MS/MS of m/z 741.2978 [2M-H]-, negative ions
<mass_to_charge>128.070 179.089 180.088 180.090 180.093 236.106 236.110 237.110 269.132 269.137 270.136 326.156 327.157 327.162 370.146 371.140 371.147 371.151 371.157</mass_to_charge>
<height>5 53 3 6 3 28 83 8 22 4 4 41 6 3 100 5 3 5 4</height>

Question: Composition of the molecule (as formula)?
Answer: C21H22FNO4
Question: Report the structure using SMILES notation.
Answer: CN(Cc1ccc(C(=O)O)cc1)C(=O)C1(c2ccc(F)cc2)CCOCC1
Question: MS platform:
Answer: Bruker timsTOF Pro 2
Question: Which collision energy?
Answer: 60 eV
Question: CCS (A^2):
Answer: 265.3
